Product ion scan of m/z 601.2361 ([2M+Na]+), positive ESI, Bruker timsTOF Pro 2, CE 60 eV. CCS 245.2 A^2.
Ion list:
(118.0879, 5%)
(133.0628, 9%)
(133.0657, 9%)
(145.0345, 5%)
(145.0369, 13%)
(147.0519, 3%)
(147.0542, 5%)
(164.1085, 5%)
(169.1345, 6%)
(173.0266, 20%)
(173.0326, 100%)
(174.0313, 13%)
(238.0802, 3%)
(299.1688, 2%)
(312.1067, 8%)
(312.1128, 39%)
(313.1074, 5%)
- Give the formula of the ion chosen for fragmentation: C30H32F2N6NaO4+
- Identify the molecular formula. C15H16FN3O2
- Write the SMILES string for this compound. c1(C)nc(C(=O)N(C)Cc2ccccc2F)c(=O)[nH]c1C
- Substance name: N-[(2-fluorophenyl)methyl]-N,5,6-trimethyl-3-oxo-3,4-dihydropyrazine-2-carboxamide
